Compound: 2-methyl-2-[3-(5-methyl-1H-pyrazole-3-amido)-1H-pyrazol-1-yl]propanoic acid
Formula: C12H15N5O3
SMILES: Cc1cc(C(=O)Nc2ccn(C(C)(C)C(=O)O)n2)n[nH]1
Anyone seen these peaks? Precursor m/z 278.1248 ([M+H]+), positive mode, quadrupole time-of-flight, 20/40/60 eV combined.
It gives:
dominant | 109.040 [C5H5N2O+],278.125 [C12H16N5O3+]
intermediate | 84.056 [C3H6N3+],124.088 [C6H10N3+],170.093 [C7H12N3O2+],174.078 [C8H8N5+],232.120 [C11H14N5O+],260.115 [C12H14N5O2+]
